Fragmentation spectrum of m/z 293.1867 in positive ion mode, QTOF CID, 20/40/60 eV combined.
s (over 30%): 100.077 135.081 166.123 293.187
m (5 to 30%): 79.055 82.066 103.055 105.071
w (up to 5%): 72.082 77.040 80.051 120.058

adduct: [M+H]+
neutral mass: 292.1787
precursor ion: C16H25N2O3+
fragments: 166.123 C10H16NO+; 135.081 C9H11O+; 100.077 C5H10NO+
diagnostic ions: 77.040 = phenyl
formula: C16H24N2O3
rdbe: 6
groups: amide, methoxy, secondary amine, benzene ring, morpholine
smiles: C1CNC(C(=O)N(C)CCc2ccccc2OC)C(C)O1
